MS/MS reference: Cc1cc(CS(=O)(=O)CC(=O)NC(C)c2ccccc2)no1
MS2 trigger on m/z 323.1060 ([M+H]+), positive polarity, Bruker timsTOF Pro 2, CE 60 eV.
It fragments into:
mz 77.0402 abund 13 C6H5+, mz 79.0551 abund 17 C6H7+, mz 96.0459 abund 6 C5H6NO+, mz 103.0547 abund 14 C8H7+, mz 105.0710 abund 41 C8H9+, mz 121.0114 abund 18, mz 148.0223 abund 5, mz 149.0061 abund 100
Collision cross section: 251.0
